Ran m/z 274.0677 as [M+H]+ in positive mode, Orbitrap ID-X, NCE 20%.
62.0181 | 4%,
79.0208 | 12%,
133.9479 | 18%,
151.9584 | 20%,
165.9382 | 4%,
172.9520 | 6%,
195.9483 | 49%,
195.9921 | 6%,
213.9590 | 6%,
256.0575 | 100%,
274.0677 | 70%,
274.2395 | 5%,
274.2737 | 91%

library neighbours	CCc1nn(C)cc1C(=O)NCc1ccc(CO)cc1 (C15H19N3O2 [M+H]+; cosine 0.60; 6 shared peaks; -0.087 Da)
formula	C12H10F3NO3
precursor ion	C12H11F3NO3+
rdbe	7
